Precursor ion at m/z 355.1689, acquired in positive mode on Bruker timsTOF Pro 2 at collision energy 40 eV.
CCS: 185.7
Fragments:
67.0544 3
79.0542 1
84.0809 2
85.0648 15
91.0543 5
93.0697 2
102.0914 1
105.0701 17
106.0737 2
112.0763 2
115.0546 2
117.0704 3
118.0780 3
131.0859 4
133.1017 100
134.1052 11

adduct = [M+H]+
neutral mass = 354.1613
precursor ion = C17H27N2O4S+
fragments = 133.1017 C10H13+, 131.0859 C10H11+, 85.0648 C5H9O+
formula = C17H26N2O4S
rdbe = 6
groups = amide, sulfonamide, benzene ring
smiles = Cc1cc(C)c(C)c(S(=O)(=O)NCC(=O)NCC2CCCO2)c1C
